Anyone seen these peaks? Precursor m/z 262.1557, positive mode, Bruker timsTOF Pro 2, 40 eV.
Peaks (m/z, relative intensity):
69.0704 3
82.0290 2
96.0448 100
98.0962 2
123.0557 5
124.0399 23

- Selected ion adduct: [M+H]+
- Formula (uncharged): C14H19N3O2
- Enter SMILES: Cc1cc(CC(=O)N(CCC#N)CC2CCC2)no1
